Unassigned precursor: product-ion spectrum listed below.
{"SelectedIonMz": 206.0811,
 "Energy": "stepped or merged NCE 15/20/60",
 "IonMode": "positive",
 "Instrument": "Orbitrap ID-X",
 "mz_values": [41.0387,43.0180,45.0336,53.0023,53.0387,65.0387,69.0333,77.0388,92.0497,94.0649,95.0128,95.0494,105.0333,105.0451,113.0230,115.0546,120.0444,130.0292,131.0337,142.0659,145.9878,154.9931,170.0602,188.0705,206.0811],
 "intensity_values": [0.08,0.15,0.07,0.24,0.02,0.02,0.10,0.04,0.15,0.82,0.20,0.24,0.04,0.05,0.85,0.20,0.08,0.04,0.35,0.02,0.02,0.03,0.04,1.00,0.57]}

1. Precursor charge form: [M+H]+
2. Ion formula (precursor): C11H12NO3+
3. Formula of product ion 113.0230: C5H5O3+
4. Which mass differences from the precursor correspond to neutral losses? H2O (water) to 188.0705
5. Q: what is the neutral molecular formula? C11H11NO3
6. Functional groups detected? carboxylic acid; amide; benzene ring
7. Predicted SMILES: c1ccccc1NC(=O)C1(C(=O)O)CC1
